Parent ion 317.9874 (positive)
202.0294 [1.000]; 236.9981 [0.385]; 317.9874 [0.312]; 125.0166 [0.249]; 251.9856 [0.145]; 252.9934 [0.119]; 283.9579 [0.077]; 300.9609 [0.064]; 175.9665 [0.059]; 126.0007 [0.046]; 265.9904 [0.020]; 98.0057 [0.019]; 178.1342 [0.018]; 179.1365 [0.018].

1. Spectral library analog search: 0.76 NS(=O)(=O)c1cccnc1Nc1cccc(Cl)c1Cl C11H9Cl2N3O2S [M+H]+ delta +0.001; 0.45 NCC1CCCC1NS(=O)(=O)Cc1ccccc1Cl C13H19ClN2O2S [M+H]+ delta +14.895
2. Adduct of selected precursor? [M+H]+
3. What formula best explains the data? C11H9Cl2N3O2S
4. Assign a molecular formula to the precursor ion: C11H10Cl2N3O2S+
5. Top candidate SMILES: NS(=O)(=O)c1cnccc1Nc1ccc(Cl)c(Cl)c1
6. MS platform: Orbitrap ID-X
7. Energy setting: 45% (normalized)
